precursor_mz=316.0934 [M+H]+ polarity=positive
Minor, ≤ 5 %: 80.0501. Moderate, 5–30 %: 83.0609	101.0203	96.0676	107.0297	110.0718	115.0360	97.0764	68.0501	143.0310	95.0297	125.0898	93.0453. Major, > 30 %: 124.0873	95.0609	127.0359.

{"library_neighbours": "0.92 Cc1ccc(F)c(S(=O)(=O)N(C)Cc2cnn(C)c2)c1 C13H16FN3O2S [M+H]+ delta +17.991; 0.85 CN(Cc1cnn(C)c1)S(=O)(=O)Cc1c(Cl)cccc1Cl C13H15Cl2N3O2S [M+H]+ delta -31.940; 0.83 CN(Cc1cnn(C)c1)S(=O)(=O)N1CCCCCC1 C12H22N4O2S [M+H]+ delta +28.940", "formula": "C13H15F2N3O2S", "precursor_ion": "C13H16F2N3O2S+", "fragments": "127.0359 C7H5F2+, 124.0873 C6H10N3+, 95.0609 C5H7N2+", "rdbe": "7", "smiles": "c1(F)cc(S(=O)(=O)N(C)Cc2cnn(C)c2)c(F)cc1C", "instrument": "Bruker timsTOF Pro 2", "collision_energy": "60 eV", "ccs": "173.3"}
